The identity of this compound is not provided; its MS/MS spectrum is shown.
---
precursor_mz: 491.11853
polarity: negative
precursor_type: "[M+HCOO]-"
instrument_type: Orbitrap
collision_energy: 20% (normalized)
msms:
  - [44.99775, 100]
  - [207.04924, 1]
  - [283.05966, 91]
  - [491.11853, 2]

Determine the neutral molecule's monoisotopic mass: 446.1213
Major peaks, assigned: 44.99775 CHO2-
How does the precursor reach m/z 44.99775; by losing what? C22H22O10
Give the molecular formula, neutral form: C22H22O10
double_bond_equivalents: 12
Assign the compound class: Isoflavonoids / Furanoisoflavonoids
Natural-product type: Shikimates and Phenylpropanoids; Isoflavonoids; Pterocarpan
What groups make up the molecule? alcohol; glycoside; benzene ring
Name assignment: Trifolirhizin
Annotated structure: OCC1OC(Oc2ccc3c(c2)OCC2c4cc5c(cc4OC32)OCO5)C(O)C(O)C1O
Known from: Sophora flavescens, Trifolium pratense, Styphnolobium japonicum, Sophora alopecuroides, among others
